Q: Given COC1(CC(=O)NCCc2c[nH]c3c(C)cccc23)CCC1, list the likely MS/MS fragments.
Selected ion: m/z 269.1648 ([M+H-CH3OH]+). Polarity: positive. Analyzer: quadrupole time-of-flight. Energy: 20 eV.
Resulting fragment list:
tall (30-100%): 158.0973 [C11H12N+]
medium (5-30%): 112.0764 [C6H10NO+], 201.1028 [C12H13N2O+], 210.1282, 213.1028 [C13H13N2O+], 252.1392 [C17H18NO+], 269.1652 [C17H21N2O+]
short (0-5%): 95.0501 [C6H7O+], 173.1074 [C11H13N2+], 227.1549 [C15H19N2+]
Ion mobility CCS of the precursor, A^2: 163.0
